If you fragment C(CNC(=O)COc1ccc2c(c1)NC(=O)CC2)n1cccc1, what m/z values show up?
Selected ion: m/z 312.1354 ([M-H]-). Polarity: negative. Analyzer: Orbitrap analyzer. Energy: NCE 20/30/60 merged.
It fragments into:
66.0343 : 30 / 120.0449 : 35 / 162.0552 : 55 / 173.0712 : 15 / 187.0866 : 23 / 245.0920 : 13 / 254.1287 : 100 / 312.1343 : 19
